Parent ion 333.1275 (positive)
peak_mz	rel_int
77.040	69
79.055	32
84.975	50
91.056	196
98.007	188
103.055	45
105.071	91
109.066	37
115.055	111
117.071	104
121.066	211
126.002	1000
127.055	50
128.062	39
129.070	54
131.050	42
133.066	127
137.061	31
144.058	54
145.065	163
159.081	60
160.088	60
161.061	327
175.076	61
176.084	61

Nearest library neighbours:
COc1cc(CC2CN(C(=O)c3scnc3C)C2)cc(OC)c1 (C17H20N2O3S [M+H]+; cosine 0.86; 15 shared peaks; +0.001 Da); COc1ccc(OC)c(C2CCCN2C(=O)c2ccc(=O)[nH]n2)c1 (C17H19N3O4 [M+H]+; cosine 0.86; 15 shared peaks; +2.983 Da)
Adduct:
[M+H]+
What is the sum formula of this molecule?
C17H20N2O3S
For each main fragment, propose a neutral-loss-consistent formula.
161.061 C10H9O2+, 126.002 C5H4NOS+, 121.066 C8H9O+
Any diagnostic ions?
91.056 = benzyl/tropylium, 77.040 = phenyl
Resolved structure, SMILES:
COc1ccc(OC)c(C2CCCN2C(=O)c2csc(C)n2)c1
Which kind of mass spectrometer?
Bruker timsTOF Pro 2
Energy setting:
60 eV
CCS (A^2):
174.8
